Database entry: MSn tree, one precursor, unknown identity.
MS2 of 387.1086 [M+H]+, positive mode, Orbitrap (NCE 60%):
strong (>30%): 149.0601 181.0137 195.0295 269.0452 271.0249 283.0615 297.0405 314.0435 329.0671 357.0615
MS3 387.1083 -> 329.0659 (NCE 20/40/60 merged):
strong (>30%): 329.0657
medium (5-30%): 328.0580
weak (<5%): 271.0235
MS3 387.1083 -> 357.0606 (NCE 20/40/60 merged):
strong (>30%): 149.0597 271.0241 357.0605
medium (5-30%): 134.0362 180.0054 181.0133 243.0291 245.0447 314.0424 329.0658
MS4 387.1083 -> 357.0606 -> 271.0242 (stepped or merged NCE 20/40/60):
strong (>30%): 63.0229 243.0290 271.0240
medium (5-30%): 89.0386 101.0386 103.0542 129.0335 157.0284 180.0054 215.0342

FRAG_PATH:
C20H19O8+ -(C3H6O)-> C17H13O7+
C20H19O8+ -(C2H6)-> C18H13O8+
Question: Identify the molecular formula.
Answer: C20H18O8
Question: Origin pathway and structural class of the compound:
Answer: Shikimates and Phenylpropanoids; Isoflavonoids; Isoflavones
Question: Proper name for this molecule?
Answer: Irisflorentin
Question: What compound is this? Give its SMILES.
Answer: COc1cc(-c2coc3cc4c(c(OC)c3c2=O)OCO4)cc(OC)c1OC
